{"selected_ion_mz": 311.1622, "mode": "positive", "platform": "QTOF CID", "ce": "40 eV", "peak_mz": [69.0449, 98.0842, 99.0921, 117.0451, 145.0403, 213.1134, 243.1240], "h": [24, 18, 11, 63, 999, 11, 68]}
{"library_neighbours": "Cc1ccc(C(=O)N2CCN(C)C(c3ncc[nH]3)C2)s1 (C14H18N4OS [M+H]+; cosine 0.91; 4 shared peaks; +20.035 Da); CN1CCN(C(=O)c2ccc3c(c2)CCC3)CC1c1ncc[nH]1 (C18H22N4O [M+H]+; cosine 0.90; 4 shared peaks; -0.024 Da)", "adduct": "[M+H]+", "neutral_mass": "310.1542", "candidate_formulas": "C15H22F4O2 (-2.2 ppm), C16H18N6O (+2.3 ppm), C12H23FN2O6 (+2.9 ppm), C15H25F3OS (-9.3 ppm); 33 CHNOPSFCl formulas within 10 ppm", "formula": "C16H18N6O", "precursor_ion": "C16H19N6O+", "smiles": "CN1CCN(C(=O)c2ccc3[nH]ncc3c2)CC1c1ncc[nH]1", "name": "5-[3-(1H-imidazol-2-yl)-4-methylpiperazine-1-carbonyl]-1H-indazole"}
